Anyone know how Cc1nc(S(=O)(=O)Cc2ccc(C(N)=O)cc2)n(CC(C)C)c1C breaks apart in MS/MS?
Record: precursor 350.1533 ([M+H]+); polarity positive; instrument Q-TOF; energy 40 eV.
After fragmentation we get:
-----
77.0397,0.028;
106.0658,1.000;
109.0766,0.070;
134.0607,0.782;
143.0283,0.353;
153.1393,0.029;
161.0722,0.021;
185.1084,0.045;
186.1150,0.032;
187.1235,0.061;
199.0904,0.028;
213.1037,0.037;
230.1296,0.471;
286.1922,0.020
-----
CCS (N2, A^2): 176.2
